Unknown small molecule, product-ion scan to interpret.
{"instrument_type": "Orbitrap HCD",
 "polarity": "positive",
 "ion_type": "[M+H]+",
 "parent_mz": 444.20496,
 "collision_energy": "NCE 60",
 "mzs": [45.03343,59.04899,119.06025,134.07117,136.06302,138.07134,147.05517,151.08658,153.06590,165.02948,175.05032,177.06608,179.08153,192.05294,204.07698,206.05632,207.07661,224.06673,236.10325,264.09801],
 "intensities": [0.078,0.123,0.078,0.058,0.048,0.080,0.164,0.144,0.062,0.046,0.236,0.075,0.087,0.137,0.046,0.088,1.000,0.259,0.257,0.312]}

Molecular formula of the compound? C22H26FN5O4
Give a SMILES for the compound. COCCn1c(C(=O)N2CCN(c3ccccc3F)CC2)cc2c(=O)n(C)c(=O)n(C)c21
